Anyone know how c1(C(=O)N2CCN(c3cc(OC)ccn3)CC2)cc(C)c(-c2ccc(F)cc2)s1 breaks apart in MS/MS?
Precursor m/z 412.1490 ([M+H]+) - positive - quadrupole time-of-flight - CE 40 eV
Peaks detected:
219.0276:100 221.0274:7 231.0242:4 147.0498:3 78.0334:2
